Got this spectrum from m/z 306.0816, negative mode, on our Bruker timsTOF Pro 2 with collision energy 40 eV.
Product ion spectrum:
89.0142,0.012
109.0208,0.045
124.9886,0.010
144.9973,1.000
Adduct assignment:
[M-H]-
Peak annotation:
144.9973 C5H3ClFN2-, 109.0208 C5H2FN2-
Fragment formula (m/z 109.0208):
C5H2FN2-
What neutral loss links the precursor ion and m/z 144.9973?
C10H11NO
Candidate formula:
C15H15ClFN3O
Report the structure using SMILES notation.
C(C)NC(=O)c1ccc(CNc2ncc(Cl)cc2F)cc1
